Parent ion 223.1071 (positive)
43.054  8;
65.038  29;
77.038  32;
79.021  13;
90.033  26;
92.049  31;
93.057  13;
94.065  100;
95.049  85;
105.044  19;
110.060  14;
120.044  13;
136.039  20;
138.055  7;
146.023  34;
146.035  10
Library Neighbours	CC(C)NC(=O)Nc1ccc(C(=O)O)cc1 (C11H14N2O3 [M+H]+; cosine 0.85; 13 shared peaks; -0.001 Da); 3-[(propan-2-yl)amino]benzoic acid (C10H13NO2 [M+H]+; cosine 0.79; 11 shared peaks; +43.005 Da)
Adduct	[M+H]+
Neutral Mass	222.1004
Formula	C11H14N2O3
Diagnostic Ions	77.038 = phenyl
Smiles	CC(C)NC(=O)Nc1cccc(C(=O)O)c1
Instrument	Orbitrap ID-X
Collision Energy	NCE 60
